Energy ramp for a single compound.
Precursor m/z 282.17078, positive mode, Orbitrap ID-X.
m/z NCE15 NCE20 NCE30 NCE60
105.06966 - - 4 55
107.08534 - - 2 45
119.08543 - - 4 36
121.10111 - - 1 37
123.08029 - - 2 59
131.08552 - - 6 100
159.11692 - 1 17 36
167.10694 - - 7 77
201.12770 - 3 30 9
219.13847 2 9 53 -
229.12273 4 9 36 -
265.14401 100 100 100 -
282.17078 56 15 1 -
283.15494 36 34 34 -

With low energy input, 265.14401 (C15H21O4+) is the prominent product ion; with high energy input, 131.08552 (C10H11+) is.
Precursor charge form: [M+NH4]+
Fragmentation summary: 265.14401 C15H21O4+; 229.12273 C15H17O2+; 219.13847 C14H19O2+; 201.12770 C14H17O+; 167.10694 C10H15O2+; 159.11692 C12H15+; 131.08552 C10H11+; 123.08029 C8H11O+
Which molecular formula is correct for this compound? C15H20O4
Any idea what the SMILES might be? C=C(C(=O)O)C1CC2(C)C(=O)CCC23OC1CC3C
Compound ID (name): Ambrosic acid
